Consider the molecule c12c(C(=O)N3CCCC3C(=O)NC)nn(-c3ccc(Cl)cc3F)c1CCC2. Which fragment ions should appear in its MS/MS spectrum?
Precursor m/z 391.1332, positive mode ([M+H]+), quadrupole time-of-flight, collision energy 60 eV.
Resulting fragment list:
156.002  4
169.009  44
185.064  2
186.068  3
195.021  2
200.075  3
207.013  5
227.062  2
235.044  13
261.023  2
263.039  100
CCS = 195.2
